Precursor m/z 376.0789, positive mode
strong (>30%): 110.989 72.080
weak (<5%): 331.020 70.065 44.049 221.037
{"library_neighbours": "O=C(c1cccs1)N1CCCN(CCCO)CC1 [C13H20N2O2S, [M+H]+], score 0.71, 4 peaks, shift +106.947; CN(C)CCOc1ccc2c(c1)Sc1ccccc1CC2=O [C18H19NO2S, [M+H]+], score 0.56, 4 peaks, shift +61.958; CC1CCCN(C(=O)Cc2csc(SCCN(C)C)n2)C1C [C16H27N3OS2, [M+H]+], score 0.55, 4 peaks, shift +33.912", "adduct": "[M+H]+", "neutral_mass": "375.0711", "candidate_formulas": "C17H15ClFN5S (-1.2 ppm), C17H17N3O3S2 (+1.3 ppm), C12H9F4N7O3 (+3.5 ppm), C12H18ClN7OS2 (+3.6 ppm), C8H14F5N3O8 (+4.0 ppm); 70 CHNOPSFCl formulas within 5 ppm", "formula": "C17H17N3O3S2", "precursor_ion": "C17H18N3O3S2+", "fragments": "110.989 C5H3OS+, 72.080 C4H10N+", "smiles": "c1csc(C(=O)N(CCN(C)C)c2nc3cc4c(cc3s2)OCO4)c1", "instrument": "Orbitrap ID-X", "collision_energy": "60% (normalized)"}
